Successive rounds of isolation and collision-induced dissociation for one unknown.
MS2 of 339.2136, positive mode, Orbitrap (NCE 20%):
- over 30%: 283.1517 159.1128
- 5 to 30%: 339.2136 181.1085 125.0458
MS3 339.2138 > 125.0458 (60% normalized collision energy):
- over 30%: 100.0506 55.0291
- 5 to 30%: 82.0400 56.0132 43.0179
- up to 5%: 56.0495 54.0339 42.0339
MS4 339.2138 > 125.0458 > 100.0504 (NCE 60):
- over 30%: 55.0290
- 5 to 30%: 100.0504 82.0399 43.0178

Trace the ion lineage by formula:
C15H27N6O3+ -(C11H22N2O2)-> C4H5N4O+
adduct	[M+H]+
formula	C15H26N6O3
smiles	COCC(=O)N1CCN(C(=O)NCc2ncnn2C(C)(C)C)CC1
